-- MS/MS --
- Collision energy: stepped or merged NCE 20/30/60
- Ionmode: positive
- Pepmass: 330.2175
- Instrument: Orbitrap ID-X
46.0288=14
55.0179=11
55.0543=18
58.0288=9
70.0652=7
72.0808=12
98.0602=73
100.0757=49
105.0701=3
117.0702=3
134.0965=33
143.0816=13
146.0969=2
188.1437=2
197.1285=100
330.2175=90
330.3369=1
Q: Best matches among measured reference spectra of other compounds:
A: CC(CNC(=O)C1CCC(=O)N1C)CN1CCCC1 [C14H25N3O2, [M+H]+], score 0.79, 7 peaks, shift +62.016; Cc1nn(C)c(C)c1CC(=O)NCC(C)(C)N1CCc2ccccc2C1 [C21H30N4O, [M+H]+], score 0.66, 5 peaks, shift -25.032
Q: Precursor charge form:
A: [M+H]+
Q: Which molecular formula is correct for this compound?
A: C19H27N3O2
Q: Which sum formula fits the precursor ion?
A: C19H28N3O2+
Q: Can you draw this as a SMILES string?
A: CCC(CNC(=O)C1CCCC(=O)N1)N1CCc2ccccc2C1
